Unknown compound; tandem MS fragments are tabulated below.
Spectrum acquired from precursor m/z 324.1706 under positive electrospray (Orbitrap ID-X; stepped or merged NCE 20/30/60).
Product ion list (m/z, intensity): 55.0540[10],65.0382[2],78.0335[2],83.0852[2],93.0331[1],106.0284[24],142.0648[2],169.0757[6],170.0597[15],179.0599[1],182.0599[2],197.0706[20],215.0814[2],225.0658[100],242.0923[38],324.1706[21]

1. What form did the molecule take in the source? [M+H]+
2. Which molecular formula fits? C19H21N3O2
3. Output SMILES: O=C(Nc1cccc(C(=O)NC2CCCCC2)c1)c1cccnc1
